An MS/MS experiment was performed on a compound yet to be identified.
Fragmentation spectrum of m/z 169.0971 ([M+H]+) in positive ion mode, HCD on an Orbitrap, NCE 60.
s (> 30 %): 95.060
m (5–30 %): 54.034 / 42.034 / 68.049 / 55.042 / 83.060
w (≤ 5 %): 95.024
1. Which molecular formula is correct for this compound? C8H12N2O2
2. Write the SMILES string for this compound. CC(Cc1cnn(C)c1)C(=O)O
